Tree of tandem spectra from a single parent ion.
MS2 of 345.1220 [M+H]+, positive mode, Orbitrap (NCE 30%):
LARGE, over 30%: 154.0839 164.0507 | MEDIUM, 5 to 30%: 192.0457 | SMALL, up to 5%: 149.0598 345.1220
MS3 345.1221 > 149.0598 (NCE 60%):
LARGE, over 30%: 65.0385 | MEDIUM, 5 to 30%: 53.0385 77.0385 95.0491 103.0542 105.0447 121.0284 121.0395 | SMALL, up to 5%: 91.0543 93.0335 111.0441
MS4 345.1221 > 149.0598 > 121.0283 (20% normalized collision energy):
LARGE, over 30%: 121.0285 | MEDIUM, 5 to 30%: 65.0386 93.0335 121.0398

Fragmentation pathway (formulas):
C16H17F4N2O2+ -(C7H8F4N2)-> C9H9O2+ -(C2H4)-> C7H5O2+
Molecular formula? C16H16F4N2O2. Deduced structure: O=C1Nc2ccc(F)cc2C1CC(=O)N1CCCC(C(F)(F)F)C1.
